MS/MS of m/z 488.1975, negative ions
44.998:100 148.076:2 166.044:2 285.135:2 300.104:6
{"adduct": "[M+HCOO]-", "neutral_mass": "443.1991", "formula": "C22H29N5O3S", "name": "2-({6-[4-(3-METHOXYPHENYL)PIPERAZIN-1-YL]PYRIMIDIN-4-YL}SULFANYL)-N-[(OXOLAN-2-YL)METHYL]ACETAMIDE", "smiles": "COc1cccc(N2CCN(c3cc(SCC(=O)NCC4CCCO4)ncn3)CC2)c1", "instrument": "Orbitrap ID-X", "collision_energy": "NCE 60%"}
